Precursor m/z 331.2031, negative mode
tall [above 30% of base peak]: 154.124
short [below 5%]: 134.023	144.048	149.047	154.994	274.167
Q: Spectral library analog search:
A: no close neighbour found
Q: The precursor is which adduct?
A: [M-H]-
Q: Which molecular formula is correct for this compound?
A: C19H28N2O3
Q: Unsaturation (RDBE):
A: 7
Q: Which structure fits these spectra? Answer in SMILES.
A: COc1ccc(CNC(=O)CC2CCCCCC2)cc1NC(C)=O
Q: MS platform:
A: Bruker timsTOF Pro 2
Q: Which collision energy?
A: 60 eV
Q: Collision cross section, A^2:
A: 183.2
